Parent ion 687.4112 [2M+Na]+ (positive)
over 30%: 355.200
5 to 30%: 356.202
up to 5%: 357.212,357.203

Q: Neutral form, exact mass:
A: 332.2100
Q: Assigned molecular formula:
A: C19H28N2O3
Q: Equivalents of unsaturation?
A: 7
Q: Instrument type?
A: Bruker timsTOF Pro 2
Q: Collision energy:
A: 20 eV
Q: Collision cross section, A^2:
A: 268.1
